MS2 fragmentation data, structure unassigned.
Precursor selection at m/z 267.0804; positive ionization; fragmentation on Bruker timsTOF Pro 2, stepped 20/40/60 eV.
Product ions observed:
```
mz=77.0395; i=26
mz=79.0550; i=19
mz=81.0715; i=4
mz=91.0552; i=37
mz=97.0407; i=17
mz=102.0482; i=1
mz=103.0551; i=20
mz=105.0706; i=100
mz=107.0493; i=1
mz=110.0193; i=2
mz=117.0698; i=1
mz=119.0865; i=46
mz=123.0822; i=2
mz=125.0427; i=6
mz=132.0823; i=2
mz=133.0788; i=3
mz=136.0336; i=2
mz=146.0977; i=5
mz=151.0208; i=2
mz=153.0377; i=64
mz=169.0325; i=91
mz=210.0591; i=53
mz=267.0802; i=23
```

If [M+H]+ is correct, the neutral compound is 267.0804 - 1.0073 = 266.0731 Da.
A 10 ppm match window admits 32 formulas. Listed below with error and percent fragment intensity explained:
C9H15FN2O4S -2.0 ppm, 83%
C12H14N2O3S +2.3 ppm, 97%
C10H19O4PS -3.9 ppm, 78%
C9H12F2N2O5 +6.4 ppm, 80%
Result: C12H14N2O3S explains the most MS/MS signal at +2.3 ppm, RDBE 7.
My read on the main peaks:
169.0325 C8H9O2S+, loss of C4H6N2O
153.0377 C8H9OS+, loss of C4H6N2O2
105.0706 C8H9+, loss of C4H6N2O3S
91.0552 C7H7+, loss of C5H8N2O3S
77.0395 C6H5+, loss of C6H10N2O3S; phenyl
Candidate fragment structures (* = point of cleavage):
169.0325 *S(=O)(=O)c1ccc(C)c(C)c1
105.0706 *c1ccc(C)c(C)c1
Conclusion: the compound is Cc1ccc(S(=O)(=O)Cc2nonc2C)cc1C, formula C12H14N2O3S.
